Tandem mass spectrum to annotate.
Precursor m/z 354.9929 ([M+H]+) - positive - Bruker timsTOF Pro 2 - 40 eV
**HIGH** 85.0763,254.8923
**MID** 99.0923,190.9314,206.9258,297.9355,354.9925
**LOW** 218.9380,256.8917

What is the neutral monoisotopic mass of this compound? 353.9849. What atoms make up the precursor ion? C11H14BrF2N2O2S+. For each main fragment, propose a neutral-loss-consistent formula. 297.9355 C8H7BrF2NO2S+; 254.8923 C6H2BrF2O2S+; 190.9314 C6H2BrF2+; 99.0923 C5H11N2+; 85.0763 C4H9N2+. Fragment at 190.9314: C6H2BrF2+. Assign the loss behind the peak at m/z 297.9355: C3H7N. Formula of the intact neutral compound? C11H13BrF2N2O2S. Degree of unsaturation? 5. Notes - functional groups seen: secondary amine; sulfonamide; benzene ring; piperazine; aryl fluoride; aryl bromide. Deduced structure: S(=O)(=O)(c1cc(Br)c(F)cc1F)N1CCNCC1C.
